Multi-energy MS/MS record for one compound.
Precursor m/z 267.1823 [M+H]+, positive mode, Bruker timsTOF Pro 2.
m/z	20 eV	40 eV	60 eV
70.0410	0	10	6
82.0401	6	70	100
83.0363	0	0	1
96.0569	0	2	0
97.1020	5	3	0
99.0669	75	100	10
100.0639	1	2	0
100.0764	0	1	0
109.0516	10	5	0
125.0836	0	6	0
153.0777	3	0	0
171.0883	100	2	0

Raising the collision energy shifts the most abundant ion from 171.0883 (C6H11N4O2+) to 82.0401 (C3H4N3+).
1. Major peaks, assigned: 171.0883 C6H11N4O2+; 99.0669 C3H7N4+; 82.0401 C3H4N3+; 70.0410 C2H4N3+
2. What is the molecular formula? C13H22N4O2
3. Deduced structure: CC(OC1CCCCCC1)C(=O)NCc1nnc[nH]1
4. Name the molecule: 2-(cycloheptyloxy)-N-[(4H-1,2,4-triazol-3-yl)methyl]propanamide
